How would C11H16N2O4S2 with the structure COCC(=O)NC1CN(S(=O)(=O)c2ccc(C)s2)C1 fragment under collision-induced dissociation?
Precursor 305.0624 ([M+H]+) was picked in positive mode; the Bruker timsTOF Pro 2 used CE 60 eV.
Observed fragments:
abundant | 85.0108,97.0107,113.0058
less abundant | 68.9790,69.0334,83.0602,160.9729
low abundance | 81.0442,87.0069,115.0016,118.0652,144.9784
